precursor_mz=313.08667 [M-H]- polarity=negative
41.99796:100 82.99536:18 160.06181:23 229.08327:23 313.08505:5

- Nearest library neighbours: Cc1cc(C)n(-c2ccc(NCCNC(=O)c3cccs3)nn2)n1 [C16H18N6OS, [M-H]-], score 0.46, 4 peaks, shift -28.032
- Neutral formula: C14H14N6OS
- Note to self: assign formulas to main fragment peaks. 229.08327 C10H9N6O-; 160.06181 C7H6N5-; 41.99796 CNO-
- Characteristic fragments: 41.99796 = cyanate
- What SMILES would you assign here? O=C(NCCNc1ccc(-n2cccn2)nn1)c1cccs1
- Instrument: Orbitrap ID-X
- CE: NCE 30
